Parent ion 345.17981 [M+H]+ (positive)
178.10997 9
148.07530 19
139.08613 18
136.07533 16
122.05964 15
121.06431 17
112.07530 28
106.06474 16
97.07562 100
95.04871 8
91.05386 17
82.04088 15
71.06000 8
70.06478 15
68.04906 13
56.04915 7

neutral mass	344.1736
formula	C19H24N2O4
fragments	148.07530 C9H10NO+; 112.07530 C6H10NO+; 97.07562 C5H9N2+
smiles	C1CN(CC(O)c2ccco2)CCN1C(=O)COc1ccccc1C
instrument	Orbitrap ID-X
collision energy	60% (normalized)
